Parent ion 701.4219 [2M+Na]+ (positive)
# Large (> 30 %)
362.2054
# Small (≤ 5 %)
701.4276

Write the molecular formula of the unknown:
C17H29N3O4
MS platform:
Bruker timsTOF Pro 2
Energy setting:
20/40/60 eV combined
Collision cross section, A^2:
259.6
